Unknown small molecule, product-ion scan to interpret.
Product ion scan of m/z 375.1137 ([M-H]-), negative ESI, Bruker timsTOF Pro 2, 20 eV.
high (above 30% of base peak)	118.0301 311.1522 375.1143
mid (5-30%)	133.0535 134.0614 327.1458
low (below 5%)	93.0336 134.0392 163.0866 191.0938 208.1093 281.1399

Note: [M-H]- assumed; M = 375.1137 + 1.0073 = 376.1210 Da.
10 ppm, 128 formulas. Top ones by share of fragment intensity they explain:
C10H20N10O2S2 -0.6 ppm, 100%
C17H20N4O4S +1.2 ppm, 100%
C14H21FN4O5S -1.8 ppm, 100%
Coverage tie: C17H20N4O4S and C10H20N10O2S2. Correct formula C17H20N4O4S, mass error +1.2 ppm, RDBE 10.
Fragment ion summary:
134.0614 C8H8NO-, loss of C9H11N3O3S
118.0301 C7H4NO-, loss of C10H15N3O3S
Likely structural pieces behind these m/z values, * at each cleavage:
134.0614 *Cc1noc2ccccc12
118.0301 *c1noc2ccccc12
Answer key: 1-(1,2-benzoxazol-3-yl)-N-[(2R,3S)-2-(1-ethyl-1H-pyrazol-4-yl)oxolan-3-yl]methanesulfonamide (C17H20N4O4S); SMILES O=S(=O)(Cc1noc2ccccc12)NC1CCOC1c1cnn(CC)c1
